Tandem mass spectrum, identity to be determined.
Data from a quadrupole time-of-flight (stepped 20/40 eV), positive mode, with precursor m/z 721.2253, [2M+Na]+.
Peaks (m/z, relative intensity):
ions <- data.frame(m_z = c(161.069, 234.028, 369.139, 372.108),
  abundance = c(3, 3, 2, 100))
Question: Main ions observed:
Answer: 372.108 C17H20ClN3NaO3+
Question: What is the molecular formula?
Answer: C17H20ClN3O3
Question: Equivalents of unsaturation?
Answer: 9
Question: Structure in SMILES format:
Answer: COCC(NC(=O)Nc1c(C)noc1C1CC1)c1ccc(Cl)cc1
